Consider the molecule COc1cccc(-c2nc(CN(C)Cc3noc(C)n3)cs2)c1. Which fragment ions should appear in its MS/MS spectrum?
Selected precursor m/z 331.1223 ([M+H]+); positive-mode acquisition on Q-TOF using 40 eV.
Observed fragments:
<ions>
  <pt mz="204.049" relInt="1.00" label="C11H10NOS+"/>
  <pt mz="134.061" relInt="0.24"/>
  <pt mz="70.995" relInt="0.07"/>
</ions>
Ion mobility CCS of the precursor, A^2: 175.5
